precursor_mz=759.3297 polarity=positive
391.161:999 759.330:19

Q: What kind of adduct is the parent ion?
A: [2M+Na]+
Q: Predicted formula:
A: C19H23F3N2O2
Q: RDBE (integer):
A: 8
Q: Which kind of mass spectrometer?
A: Bruker timsTOF Pro 2
Q: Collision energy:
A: 20 eV
Q: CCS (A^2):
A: 263.0
